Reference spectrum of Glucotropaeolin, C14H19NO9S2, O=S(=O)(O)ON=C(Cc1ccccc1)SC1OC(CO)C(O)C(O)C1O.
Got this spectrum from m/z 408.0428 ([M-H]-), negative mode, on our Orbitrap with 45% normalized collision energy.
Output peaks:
Peak m/z	Relative intensity
59.0133	25
74.9905	594
79.9568	140
80.9647	32
85.0290	24
95.9517	580
96.9595	1000
101.0239	22
166.0325	55
259.0121	31
